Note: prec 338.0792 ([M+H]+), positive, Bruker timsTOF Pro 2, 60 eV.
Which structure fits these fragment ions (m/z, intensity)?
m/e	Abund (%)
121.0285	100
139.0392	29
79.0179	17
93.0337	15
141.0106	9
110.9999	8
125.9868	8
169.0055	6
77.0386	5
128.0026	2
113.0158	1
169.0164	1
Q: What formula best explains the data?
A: C16H16ClNO5
Q: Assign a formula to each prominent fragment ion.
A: 141.0106 C7H6ClO+; 139.0392 C7H7O3+; 121.0285 C7H5O2+; 93.0337 C6H5O+; 79.0179 C5H3O+
Q: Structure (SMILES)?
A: c1(C(=O)N(C)Cc2cc(C(=O)O)c(C)o2)ccc(Cl)c(OC)c1
